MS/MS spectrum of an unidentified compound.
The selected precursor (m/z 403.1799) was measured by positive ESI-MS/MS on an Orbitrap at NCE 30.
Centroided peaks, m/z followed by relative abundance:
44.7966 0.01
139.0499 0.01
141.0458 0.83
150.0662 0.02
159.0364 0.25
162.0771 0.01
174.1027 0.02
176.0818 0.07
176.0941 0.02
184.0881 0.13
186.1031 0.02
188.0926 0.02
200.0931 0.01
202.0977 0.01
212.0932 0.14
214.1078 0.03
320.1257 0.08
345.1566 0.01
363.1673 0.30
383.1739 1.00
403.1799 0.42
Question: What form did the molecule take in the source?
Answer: [M+H]+
Question: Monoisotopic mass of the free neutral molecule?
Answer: 402.1728
Question: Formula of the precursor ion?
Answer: C18H21F2N8O+
Question: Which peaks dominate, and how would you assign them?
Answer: 383.1739 C18H20FN8O+, 363.1673 C18H19N8O+, 320.1257 C16H14N7O+, 212.0932 C11H10N5+, 184.0881 C8H11FN3O+, 176.0818 C9H10N3O+, 159.0364 C6H5F2N2O+, 141.0458 C6H6FN2O+
Question: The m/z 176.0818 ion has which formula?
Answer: C9H10N3O+
Question: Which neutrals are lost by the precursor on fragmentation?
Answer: FH (hydrogen fluoride) to 383.1739
Question: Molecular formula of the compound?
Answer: C18H20F2N8O
Question: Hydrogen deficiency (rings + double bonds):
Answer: 12
Question: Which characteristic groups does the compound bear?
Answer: amide, aniline nitrogen, pyrrolidine, imidazole, pyrazole, pyrimidine
Question: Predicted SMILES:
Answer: Cn1cc(C(=O)N2CC3CN(c4ncnc5c4ncn5C)CC3C2)c(C(F)F)n1
